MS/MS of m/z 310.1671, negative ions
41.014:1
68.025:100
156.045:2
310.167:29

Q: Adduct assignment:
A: [M-H]-
Q: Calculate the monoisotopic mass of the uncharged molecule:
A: 311.1746
Q: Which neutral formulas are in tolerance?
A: C17H21N5O (-0.8 ppm), C16H25NO5 (+3.5 ppm), C14H22FN5O2 (-4.4 ppm); 10 CHNOPSFCl formulas within 5 ppm
Q: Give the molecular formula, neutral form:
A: C17H21N5O
Q: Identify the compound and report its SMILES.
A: c1cccc2ccn(CC(=O)NC(Cn3ccnn3)C(C)C)c12
Q: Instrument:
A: Orbitrap ID-X
Q: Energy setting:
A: merged NCE 20/30/60
